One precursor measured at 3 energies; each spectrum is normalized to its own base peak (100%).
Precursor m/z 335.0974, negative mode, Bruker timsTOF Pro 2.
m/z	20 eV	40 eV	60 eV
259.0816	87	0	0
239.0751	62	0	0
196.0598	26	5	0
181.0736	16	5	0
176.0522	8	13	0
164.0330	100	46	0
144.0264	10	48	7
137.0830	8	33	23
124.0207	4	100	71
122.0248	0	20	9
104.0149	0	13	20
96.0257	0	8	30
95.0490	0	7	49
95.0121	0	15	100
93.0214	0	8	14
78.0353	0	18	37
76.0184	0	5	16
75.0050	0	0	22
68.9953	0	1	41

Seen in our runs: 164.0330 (C6H5F3NO-) tops the low-energy scan, 95.0121 (C3H2F3-) tops the high-energy scan.
Which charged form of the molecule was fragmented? [M-H]-. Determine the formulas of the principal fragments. 259.0816 C10H10F3N4O-; 239.0751 C10H9F2N4O-; 196.0598 C7H9F3NO2-; 181.0736 C7H9N4O2-; 164.0330 C6H5F3NO-; 144.0264 C6H4F2NO-; 137.0830 C6H9N4-; 122.0248 C6H4NO2-. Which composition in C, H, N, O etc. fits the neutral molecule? C12H15F3N4O4. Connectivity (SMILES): COC(CC(=O)N1Cc2nnc(C)n2CC1C(=O)O)C(F)(F)F.
